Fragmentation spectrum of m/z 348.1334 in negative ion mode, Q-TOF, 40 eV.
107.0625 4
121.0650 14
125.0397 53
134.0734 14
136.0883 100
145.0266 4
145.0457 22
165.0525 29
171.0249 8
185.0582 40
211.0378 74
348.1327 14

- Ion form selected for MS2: [M-H]-
- what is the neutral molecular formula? C18H18F3N3O
- Which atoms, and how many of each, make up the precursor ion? C18H17F3N3O-
- Anyone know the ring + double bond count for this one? 10
- Putative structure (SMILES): Cn1nc2c(c1NC(=O)C1CC1c1ccccc1C(F)(F)F)CCC2
- Identify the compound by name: N-{2-methyl-2H,4H,5H,6H-cyclopenta[c]pyrazol-3-yl}-2-[2-(trifluoromethyl)phenyl]cyclopropane-1-carboxamide
